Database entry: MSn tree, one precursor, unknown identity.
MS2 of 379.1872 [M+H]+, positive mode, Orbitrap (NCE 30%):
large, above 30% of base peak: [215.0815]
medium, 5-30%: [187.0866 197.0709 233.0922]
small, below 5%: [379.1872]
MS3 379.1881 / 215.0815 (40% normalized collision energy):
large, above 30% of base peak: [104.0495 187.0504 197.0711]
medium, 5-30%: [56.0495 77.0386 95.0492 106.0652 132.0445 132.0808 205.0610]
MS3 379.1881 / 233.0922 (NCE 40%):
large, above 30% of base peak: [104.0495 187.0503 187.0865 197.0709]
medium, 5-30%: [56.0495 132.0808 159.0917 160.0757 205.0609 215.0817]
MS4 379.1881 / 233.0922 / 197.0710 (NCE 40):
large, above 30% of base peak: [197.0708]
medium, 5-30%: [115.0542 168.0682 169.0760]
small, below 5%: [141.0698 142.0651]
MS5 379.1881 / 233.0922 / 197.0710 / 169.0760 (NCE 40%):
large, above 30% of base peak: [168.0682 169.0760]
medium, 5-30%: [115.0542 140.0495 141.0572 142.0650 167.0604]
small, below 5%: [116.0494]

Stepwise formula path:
C20H23N6O2+, minus C8H12N4 gives C12H11N2O2+
{"formula": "C20H22N6O2", "smiles": "CCOc1cn(-c2ccccc2)nc1C(=O)N1CCN(c2ncccn2)CC1"}
